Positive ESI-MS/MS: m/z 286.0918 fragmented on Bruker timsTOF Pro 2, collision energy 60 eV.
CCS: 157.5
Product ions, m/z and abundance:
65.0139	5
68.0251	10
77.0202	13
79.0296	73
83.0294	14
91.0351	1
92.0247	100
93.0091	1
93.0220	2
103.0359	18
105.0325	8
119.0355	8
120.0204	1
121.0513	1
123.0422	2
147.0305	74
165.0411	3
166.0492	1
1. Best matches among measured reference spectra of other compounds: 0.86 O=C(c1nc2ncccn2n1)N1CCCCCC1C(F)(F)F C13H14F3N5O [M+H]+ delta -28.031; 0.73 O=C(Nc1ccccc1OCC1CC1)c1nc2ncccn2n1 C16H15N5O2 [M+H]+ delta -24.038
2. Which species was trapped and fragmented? [M+H]+
3. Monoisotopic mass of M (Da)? 285.0837
4. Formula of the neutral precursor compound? C11H10F3N5O
5. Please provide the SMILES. O=C(c1nc2ncccn2n1)N1CCC(C(F)(F)F)C1
